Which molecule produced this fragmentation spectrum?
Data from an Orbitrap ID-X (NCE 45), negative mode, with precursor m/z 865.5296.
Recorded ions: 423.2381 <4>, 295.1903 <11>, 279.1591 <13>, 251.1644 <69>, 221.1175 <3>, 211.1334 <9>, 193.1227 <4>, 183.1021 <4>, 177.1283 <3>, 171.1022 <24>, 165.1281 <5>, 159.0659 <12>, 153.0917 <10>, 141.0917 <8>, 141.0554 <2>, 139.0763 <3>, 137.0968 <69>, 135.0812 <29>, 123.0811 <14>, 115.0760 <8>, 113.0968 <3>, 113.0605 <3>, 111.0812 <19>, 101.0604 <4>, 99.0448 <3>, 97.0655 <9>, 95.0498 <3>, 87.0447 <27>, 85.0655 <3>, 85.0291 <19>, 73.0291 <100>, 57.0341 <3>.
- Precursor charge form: [M-H]-
- Neutral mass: 866.5392
- Label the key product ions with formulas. 251.1644 C15H23O3-, 171.1022 C9H15O3-, 137.0968 C9H13O-, 135.0812 C9H11O-, 111.0812 C7H11O-, 87.0447 C4H7O2-, 85.0291 C4H5O2-, 73.0291 C3H5O2-
- Deduce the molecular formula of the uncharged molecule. C47H78O14
- RDBE: 9
- Structural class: Lipids and lipid-like molecules > Fatty Acyls > Fatty acids and conjugates
- Give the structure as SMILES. COC1CCC(OC2CC(C3(C)CCC4(CC(O)C(C)C(C(C)C=C(C)C(=O)C(C)CC(C)C(=O)O)O4)O3)OC3(OC(C4OC(O)(CO)C(C)CC4C)CC3C)C2C)OC1C
- Name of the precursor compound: Dianemycin
- Identify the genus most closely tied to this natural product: Streptomyces
